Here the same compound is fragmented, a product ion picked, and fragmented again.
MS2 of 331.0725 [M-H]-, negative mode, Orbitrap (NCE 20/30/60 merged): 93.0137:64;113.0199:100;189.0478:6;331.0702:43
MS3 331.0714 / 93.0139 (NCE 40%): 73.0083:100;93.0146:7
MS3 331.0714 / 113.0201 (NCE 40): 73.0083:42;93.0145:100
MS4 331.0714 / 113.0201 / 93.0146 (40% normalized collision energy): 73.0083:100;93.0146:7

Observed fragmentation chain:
C17H13F2N2OS-, minus C11H11FN2OS gives C6H2F-
C17H13F2N2OS-, minus C11H10N2OS gives C6H3F2-, minus FH gives C6H2F-
1. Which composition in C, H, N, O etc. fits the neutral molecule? C17H14F2N2OS
2. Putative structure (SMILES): CC1CCc2sc(NC(=O)c3c(F)cccc3F)c(C#N)c2C1
